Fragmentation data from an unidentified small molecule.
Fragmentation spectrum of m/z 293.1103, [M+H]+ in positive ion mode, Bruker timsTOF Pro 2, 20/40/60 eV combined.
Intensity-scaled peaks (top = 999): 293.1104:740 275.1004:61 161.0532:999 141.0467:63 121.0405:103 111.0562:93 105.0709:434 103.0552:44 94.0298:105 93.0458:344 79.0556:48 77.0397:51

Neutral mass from [M+H]+: 293.1103 - 1.0073 = 292.1030 Da.
37 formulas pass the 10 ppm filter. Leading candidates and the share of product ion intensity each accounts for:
C10H12N8O3 -0.7 ppm, 100%
C12H15F3N2O3 -1.6 ppm, 100%
C15H14F2N2O2 +2.4 ppm, 100%
The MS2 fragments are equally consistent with C15H14F2N2O2 and with C10H12N8O3; C15H14F2N2O2 is the formula (+2.4 ppm, RDBE 9).
Assign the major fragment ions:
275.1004 C15H13F2N2O+, loss of water (H2O)
161.0532 C6H7F2N2O+, loss of C9H8O
Solution: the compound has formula C15H14F2N2O2 and SMILES Cc1ccc(CC(=O)Nc2ncccc2OC(F)F)cc1.
